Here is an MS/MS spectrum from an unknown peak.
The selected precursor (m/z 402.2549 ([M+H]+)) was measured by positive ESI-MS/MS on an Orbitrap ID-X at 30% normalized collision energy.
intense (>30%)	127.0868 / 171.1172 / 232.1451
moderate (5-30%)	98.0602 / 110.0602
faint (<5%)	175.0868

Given [M+H]+, one obtains M = 402.2549 - 1.0073 = 401.2476 Da.
Considering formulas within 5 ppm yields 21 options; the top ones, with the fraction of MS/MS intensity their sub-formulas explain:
C23H32FN3O2 -0.6 ppm, 100%
C14H34F2N7O2P -0.9 ppm, 54%
C24H36NO2P -1.9 ppm, 49%
C26H31N3O +2.3 ppm, 100%
C16H29F2N9O +3.3 ppm, 100%
Result: C26H31N3O (+2.3 ppm, RDBE 13). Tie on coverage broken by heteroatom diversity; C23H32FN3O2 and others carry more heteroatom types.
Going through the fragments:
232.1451 C13H18N3O+, loss of C13H14
171.1172 C13H15+, loss of C13H17N3O
127.0868 C6H11N2O+, loss of C20H21N
110.0602 C6H8NO+, loss of C20H24N2
98.0602 C5H8NO+, loss of C21H24N2
Correct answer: O=C1NCN(c2ccccc2)C12CCN(C1CCC3CCCc4cccc1c43)CC2 with formula C26H31N3O
